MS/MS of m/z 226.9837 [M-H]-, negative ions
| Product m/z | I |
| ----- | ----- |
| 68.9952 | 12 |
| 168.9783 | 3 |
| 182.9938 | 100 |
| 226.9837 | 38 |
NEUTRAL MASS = 227.9913
CANDIDATE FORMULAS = C11H7Cl2F (+0.4 ppm), C6H4ClF3N2O2 (-1.6 ppm), C8H8Cl2F2O (-4.6 ppm); 11 CHNOPSFCl formulas within 5 ppm
FORMULA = C6H4ClF3N2O2
GROUPS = carboxylic acid, pyrazole, trifluoromethyl, aryl chloride
SMILES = FC(F)(F)c1nn(CC(=O)O)cc1Cl
INSTRUMENT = Orbitrap ID-X
COLLISION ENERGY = merged NCE 15/20/60
